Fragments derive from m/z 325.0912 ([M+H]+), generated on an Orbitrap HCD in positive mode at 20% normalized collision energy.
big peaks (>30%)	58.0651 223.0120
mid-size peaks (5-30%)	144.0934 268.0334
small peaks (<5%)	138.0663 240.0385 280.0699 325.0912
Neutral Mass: 324.0837
Formula: C15H21BrN2O
Precursor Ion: C15H22BrN2O+
Fragments: 268.0334 C12H15BrNO+; 240.0385 C11H15BrN+; 223.0120 C11H12Br+; 144.0934 C11H12+; 58.0651 C3H8N+
Smiles: CC(C)(N)C(=O)NCC1(Cc2cccc(Br)c2)CC1
